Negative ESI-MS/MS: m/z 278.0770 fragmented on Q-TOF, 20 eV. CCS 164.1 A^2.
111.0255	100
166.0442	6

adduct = [M-H]-
neutral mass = 279.0842
formula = C13H14FN3OS
smiles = Fc1ccccc1OCCSc1nnc(C2CC2)[nH]1
